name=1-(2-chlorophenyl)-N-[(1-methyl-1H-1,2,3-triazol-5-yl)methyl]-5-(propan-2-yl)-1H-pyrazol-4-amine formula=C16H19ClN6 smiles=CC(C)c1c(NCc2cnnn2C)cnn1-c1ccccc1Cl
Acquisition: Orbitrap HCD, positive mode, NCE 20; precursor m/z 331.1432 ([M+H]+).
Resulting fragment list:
68.0492; 6.6
84.0554; 44.5
94.0649; 5.4
176.1183; 3.2
180.0574; 6.1
235.0871; 10.5
248.0950; 68.4
331.1430; 100.0
